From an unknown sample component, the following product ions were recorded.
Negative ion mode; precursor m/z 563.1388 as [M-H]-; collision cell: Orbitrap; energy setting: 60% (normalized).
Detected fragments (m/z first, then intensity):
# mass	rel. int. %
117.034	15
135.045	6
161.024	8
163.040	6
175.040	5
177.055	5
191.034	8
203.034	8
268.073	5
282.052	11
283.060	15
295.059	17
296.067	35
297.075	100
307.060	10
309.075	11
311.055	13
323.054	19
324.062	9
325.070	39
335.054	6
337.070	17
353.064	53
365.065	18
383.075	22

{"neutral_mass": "564.1479", "fragments": "383.075 C20H15O8-; 365.065 C20H13O7-; 353.064 C19H13O7-; 325.070 C18H13O6-; 323.054 C18H11O6-; 297.075 C17H13O5-; 296.067 C17H12O5-; 295.059 C17H11O5-", "formula": "C26H28O14", "rdbe": "13", "class": "Flavonoids / Flavonoid glycosides", "name": "Corymboside", "smiles": "Oc1c(C2OCC(O)C(O)C2O)c(O)c(C2OC(CO)C(O)C(O)C2O)c2oc(-c3ccc(O)cc3)cc(=O)c12"}
